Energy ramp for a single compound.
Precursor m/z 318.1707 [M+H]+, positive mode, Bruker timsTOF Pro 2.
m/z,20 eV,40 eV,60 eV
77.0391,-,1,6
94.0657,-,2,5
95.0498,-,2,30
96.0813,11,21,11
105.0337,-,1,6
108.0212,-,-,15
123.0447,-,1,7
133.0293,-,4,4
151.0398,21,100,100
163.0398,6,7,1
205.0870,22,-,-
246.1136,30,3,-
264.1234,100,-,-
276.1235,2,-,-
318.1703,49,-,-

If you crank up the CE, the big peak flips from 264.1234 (C14H18NO4+) to 151.0398 (C8H7O3+).
FORMULA	C18H23NO4
SMILES	COc1ccc(C(=O)N2CC(O)C3(CC3)C2)c(OCC2CC2)c1
NAME	5-[2-(cyclopropylmethoxy)-4-methoxybenzoyl]-5-azaspiro[2.4]heptan-7-ol
